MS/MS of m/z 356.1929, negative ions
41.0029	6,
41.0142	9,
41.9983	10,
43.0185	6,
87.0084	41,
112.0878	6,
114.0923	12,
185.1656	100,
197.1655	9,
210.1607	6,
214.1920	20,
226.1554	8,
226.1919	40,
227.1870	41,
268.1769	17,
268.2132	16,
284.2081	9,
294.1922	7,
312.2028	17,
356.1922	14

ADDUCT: [M-H]-
NEUTRAL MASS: 357.2012
CANDIDATE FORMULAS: C15H27N5O5 (-2.9 ppm), C20H33Cl2N (+3.3 ppm), C21H25F2N3 (-4.1 ppm); 18 CHNOPSFCl formulas within 5 ppm
FORMULA: C15H27N5O5
FRAGMENTS: 268.1769 C12H22N5O2-, 227.1870 C11H23N4O-, 214.1920 C11H24N3O-, 185.1656 C10H21N2O-, 87.0084 C3H3O3-
SMILES: CC(C)CC(NC(=O)C1OC1C(=O)O)C(=O)NCCCCN=C(N)N
INSTRUMENT: Orbitrap ID-X, MSn scans merged into one pseudo-MS2
COLLISION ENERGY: NCE 15/20/30/40/60 merged
